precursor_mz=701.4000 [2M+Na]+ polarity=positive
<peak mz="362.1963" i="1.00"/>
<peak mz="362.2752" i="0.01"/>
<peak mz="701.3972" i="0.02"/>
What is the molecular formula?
C19H25N5O
MS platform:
Bruker timsTOF Pro 2
Collision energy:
20/40/60 eV combined
Collision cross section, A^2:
263.2
